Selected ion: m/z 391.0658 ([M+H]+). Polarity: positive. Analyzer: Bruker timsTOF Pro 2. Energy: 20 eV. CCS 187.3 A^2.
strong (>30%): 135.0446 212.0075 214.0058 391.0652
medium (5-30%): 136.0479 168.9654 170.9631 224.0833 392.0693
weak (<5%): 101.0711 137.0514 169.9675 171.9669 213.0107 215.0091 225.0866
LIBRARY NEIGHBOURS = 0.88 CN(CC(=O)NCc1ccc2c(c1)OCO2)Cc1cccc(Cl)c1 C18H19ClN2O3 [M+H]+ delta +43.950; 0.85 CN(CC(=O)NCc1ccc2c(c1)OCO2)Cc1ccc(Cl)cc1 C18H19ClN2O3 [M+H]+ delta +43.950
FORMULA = C18H19BrN2O3
FRAGMENTS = 212.0075 C9H11BrN+, 168.9654 C7H6Br+, 135.0446 C8H7O2+
SMILES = c1(CN(C)CC(=O)NCc2ccc3c(c2)OCO3)ccc(Br)cc1
